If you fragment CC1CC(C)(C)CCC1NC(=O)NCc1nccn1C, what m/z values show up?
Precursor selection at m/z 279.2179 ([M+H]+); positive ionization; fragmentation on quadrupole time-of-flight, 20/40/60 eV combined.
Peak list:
95.061 100
112.087 35
138.067 50
279.218 13
